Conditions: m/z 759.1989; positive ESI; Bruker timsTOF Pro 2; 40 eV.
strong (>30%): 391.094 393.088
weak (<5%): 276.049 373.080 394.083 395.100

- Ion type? [2M+Na]+
- MolecularFormula: C19H17ClN4O2
